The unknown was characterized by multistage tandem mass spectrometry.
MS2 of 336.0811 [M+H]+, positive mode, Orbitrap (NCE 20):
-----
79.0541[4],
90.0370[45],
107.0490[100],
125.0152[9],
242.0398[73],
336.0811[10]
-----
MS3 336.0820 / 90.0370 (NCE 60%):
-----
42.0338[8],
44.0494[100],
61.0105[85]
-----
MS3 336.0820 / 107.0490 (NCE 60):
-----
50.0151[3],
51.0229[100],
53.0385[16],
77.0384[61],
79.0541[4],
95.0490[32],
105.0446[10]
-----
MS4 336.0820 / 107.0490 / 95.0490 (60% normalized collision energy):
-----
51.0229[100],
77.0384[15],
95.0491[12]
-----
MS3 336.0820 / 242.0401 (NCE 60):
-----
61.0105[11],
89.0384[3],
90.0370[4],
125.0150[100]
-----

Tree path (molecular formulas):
C17H19ClNO2S+, minus C14H11ClO2 gives C3H8NS+
C17H19ClNO2S+, minus C10H12ClNOS gives C7H7O+, minus C gives C6H7O+
C17H19ClNO2S+, minus C6H6O gives C11H13ClNOS+
FORMULA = C17H18ClNO2S
SMILES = O=C(Cc1ccccc1Cl)N1CCSC(c2ccco2)CC1
